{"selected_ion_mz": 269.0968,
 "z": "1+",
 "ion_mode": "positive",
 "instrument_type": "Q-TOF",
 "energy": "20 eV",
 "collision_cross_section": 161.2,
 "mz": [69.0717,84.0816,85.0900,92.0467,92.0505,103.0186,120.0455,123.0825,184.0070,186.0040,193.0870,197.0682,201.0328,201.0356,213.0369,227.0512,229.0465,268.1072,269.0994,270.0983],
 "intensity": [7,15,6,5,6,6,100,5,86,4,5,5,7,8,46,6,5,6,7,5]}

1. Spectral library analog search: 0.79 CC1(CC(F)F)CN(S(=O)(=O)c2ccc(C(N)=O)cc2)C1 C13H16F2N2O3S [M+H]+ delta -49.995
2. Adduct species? [M+H]+
3. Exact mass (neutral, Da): 268.0882
4. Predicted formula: C12H16N2O3S
5. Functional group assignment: amide; sulfonamide; benzene ring
6. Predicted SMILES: CC1CC1CNS(=O)(=O)c1cccc(C(N)=O)c1
